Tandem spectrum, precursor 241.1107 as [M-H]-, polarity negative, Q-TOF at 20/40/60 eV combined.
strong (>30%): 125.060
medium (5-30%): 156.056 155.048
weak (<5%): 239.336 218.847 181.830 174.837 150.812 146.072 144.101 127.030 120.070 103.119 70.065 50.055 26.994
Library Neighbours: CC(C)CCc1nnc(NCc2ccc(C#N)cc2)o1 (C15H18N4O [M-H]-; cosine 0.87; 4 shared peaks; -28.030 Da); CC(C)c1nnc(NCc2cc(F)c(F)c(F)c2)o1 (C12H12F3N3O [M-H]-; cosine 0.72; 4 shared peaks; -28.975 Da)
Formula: C13H14N4O
Groups: nitrile, benzene ring
Smiles: CCCc1nnc(NCc2cccc(C#N)c2)o1
